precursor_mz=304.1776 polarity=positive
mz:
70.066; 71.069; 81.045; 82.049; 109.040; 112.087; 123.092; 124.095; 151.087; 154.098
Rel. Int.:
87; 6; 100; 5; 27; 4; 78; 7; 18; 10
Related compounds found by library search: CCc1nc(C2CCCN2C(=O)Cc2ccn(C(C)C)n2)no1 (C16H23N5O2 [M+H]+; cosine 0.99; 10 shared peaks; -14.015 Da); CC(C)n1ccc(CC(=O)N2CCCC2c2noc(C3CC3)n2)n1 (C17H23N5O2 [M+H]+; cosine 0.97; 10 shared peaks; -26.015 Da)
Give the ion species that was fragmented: [M+H]+
Mass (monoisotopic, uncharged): 303.1695
Composition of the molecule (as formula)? C15H21N5O2
Substructure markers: 70.066 = pyrrolinium (proline/pyrrolidine immonium)
Output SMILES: Cc1nc(C2CCCN2C(=O)Cc2ccn(C(C)C)n2)no1
Chemical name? 1-[2-(5-methyl-1,2,4-oxadiazol-3-yl)pyrrolidin-1-yl]-2-[1-(propan-2-yl)-1H-pyrazol-3-yl]ethan-1-one
Instrument: Bruker timsTOF Pro 2
Which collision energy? 40 eV
CCS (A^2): 173.9
